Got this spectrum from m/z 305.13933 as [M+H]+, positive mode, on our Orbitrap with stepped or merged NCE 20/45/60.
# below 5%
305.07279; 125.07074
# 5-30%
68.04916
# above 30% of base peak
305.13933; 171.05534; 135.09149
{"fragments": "171.05534 C10H7N2O+, 135.09149 C8H11N2+", "formula": "C18H16N4O", "groups": "amide, benzene ring, pyridine, pyrimidine", "smiles": "Cc1cc(C(=O)Nc2cccc3ncccc23)nc(C2CC2)n1"}
